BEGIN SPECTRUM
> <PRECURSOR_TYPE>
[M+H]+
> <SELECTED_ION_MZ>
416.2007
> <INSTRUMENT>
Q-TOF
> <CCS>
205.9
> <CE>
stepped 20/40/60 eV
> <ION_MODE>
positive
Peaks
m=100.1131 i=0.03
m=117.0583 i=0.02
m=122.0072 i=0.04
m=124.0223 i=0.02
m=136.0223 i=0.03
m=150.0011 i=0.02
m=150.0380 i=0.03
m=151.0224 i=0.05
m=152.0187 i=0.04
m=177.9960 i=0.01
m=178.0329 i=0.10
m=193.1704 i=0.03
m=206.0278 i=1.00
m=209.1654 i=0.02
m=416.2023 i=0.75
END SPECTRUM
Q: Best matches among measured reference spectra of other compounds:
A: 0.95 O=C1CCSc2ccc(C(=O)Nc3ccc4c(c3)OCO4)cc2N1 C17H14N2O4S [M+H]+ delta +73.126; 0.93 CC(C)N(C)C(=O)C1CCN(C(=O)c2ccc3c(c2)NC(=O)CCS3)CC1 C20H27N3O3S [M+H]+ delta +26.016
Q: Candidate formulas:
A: C30H25NO (-0.5 ppm), C22H29N3O3S (+1.1 ppm), C12H27F2N9O3S (+2.1 ppm), C15H23F6N7 (+3.6 ppm); 100 CHNOPSFCl formulas within 10 ppm
Q: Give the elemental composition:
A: C22H29N3O3S
Q: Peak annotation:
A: 206.0278 C10H8NO2S+; 178.0329 C9H8NOS+; 152.0187 C7H6NOS+; 151.0224 C8H7OS+; 150.0380 C8H8NS+; 136.0223 C7H6NS+; 122.0072 C6H4NS+
Q: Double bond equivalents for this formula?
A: 10
Q: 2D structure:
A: O=C1CCSc2ccc(C(=O)N3CCC(C(=O)N4CCCCCC4)CC3)cc2N1
Q: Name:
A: 7-[4-(azepane-1-carbonyl)piperidine-1-carbonyl]-2,3,4,5-tetrahydro-1,5-benzothiazepin-4-one
